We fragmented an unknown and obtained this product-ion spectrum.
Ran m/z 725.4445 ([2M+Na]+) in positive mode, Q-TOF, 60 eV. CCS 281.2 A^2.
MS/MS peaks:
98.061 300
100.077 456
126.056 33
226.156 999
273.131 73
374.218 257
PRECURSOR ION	C34H58N10NaO6+
FORMULA	C17H29N5O3
GROUPS	amide, tertiary amine, piperazine, morpholine
SMILES	C1CN(CC(=O)N2CCN(Cc3noc(C(C)(C)C)n3)CC2)CCO1
